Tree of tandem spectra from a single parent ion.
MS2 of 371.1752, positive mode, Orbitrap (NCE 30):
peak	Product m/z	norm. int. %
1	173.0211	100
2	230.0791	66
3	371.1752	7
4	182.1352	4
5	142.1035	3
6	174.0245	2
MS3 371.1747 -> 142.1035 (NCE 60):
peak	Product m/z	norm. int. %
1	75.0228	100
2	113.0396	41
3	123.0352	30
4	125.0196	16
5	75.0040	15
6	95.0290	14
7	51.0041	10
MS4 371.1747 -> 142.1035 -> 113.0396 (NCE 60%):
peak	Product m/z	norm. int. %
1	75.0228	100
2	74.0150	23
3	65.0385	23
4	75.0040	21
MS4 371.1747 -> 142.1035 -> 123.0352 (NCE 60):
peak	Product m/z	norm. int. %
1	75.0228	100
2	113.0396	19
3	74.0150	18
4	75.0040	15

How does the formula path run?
C17H23BF3N2O3+ -(C11H10F3NO)-> C6H13BNO2+
ADDUCT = [M+H-H2O]+
FORMULA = C17H24BF3N2O4
SMILES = CC(C)CC(NC(=O)C(C)(C)NC(=O)c1ccccc1C(F)(F)F)B(O)O
